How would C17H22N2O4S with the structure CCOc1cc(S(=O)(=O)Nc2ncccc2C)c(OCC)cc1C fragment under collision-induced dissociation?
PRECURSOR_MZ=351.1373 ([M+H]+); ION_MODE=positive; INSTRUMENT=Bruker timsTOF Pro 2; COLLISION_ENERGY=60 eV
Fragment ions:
MAJOR (30-100%) | 77.0385, 91.0544, 108.0638, 111.0443, 123.0443, 124.0520, 136.0523, 139.0393
Collision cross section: 183.0
